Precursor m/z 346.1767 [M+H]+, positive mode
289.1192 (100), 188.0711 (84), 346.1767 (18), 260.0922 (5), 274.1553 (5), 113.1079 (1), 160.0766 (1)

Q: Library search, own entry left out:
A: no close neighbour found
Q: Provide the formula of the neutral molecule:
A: C18H23N3O4
Q: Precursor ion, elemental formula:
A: C18H24N3O4+
Q: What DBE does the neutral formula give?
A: 9
Q: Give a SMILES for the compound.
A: CC(O)C(=O)N1CCN(C(=O)c2ccc(C(=O)NC3CC3)cc2)CC1
Q: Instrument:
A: Bruker timsTOF Pro 2
Q: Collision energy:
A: 20 eV
Q: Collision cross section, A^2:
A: 210.7
